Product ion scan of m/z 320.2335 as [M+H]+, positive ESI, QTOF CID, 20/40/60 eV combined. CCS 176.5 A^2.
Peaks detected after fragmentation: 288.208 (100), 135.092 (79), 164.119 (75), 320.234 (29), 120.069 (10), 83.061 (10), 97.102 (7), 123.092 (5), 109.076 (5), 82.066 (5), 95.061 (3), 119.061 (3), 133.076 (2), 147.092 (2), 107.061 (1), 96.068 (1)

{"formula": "C18H29N3O2", "smiles": "COC1(c2nccn2C)CCN(C(=O)CC2CCCCC2)CC1"}
